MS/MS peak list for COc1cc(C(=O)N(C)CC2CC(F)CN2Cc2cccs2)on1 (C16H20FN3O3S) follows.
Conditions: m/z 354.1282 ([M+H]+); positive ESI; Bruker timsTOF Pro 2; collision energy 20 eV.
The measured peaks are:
strong (>30%): 97.011 354.129
medium (5-30%): 256.110 270.125
weak (<5%): 198.076
CCS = 177.4
